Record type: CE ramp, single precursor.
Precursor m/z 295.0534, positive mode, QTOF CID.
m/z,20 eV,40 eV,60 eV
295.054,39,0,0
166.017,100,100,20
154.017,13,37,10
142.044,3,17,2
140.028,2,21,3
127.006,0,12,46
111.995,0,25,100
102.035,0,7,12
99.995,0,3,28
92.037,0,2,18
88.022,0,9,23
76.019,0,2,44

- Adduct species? [M+H]+
- What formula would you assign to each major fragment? 166.017 C7H5ClN3+; 154.017 C6H5ClN3+; 142.044 C5H8N3S+; 140.028 C5H6N3S+
- Give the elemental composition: C11H11ClN6S
- Putative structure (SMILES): CCc1nsc(NCc2nnc3ccc(Cl)cn23)n1
